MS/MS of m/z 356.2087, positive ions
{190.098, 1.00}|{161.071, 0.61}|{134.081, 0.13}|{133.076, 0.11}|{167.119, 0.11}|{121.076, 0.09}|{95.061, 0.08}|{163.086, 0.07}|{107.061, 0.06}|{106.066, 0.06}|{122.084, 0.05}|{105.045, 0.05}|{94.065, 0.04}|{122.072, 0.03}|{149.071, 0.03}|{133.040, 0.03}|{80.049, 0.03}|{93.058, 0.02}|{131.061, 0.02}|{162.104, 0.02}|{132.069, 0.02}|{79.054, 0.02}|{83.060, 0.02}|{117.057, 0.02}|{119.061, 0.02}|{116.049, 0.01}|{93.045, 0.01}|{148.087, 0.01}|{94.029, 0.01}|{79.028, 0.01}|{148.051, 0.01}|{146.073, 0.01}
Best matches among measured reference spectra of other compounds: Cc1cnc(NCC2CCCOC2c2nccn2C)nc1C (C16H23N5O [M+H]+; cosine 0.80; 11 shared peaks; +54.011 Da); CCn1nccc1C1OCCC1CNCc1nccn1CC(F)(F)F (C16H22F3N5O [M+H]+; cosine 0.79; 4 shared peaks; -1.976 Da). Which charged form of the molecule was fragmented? [M+H]+. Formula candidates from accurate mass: C19H25N5O2 (+1.7 ppm), C15H30FNO7 (+2.2 ppm), C14H25F4N5O (+5.3 ppm), C13H30ClN5O4 (+7.9 ppm), C17H35Cl2NO2 (-8.6 ppm); 34 CHNOPSFCl formulas within 10 ppm. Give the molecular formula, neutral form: C19H25N5O2. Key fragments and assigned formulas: 190.098 C10H12N3O+; 167.119 C9H15N2O+; 163.086 C9H11N2O+; 161.071 C9H9N2O+; 133.076 C8H9N2+; 121.076 C7H9N2+; 107.061 C6H7N2+; 95.061 C5H7N2+. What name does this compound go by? 1-[6-({[(2R,3S)-2-(1-methyl-1H-pyrazol-5-yl)oxan-3-yl]methyl}amino)pyridin-3-yl]pyrrolidin-2-one. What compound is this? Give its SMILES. Cn1nccc1C1OCCCC1CNc1ccc(N2CCCC2=O)cn1. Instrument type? Bruker timsTOF Pro 2. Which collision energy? 60 eV. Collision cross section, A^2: 176.8.
